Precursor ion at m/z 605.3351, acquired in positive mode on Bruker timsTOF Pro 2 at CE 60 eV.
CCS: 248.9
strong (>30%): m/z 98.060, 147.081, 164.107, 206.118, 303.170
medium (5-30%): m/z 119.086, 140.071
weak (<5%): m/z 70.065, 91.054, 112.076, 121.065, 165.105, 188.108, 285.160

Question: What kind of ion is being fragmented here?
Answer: [2M+H]+
Question: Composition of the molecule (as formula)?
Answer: C17H22N2O3
Question: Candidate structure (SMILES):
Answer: Cc1cccc2c1OCC(NC(=O)CC1CCCC(=O)N1)C2
